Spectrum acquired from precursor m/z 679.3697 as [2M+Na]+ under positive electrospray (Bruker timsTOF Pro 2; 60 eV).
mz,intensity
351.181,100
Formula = C18H24N4O2
